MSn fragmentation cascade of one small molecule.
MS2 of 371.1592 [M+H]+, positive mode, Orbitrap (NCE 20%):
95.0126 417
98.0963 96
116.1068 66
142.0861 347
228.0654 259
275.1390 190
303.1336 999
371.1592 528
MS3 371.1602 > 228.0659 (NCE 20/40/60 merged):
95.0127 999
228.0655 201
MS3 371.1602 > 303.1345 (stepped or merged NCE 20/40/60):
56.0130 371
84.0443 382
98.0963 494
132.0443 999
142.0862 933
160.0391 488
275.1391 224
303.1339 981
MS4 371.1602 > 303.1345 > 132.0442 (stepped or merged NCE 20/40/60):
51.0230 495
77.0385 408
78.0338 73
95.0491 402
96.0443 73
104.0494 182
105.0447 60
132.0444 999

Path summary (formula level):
C20H23N2O5+ -(C7H13NO2)-> C13H10NO3+
C20H23N2O5+ -(C4H4O)-> C16H19N2O4+ -(C8H13NO3)-> C8H6NO+
Question: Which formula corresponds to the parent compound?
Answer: C20H22N2O5
Question: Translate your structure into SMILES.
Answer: CC1CN(C(=O)C2CN(C(=O)c3ccco3)c3ccccc3O2)CC(C)O1
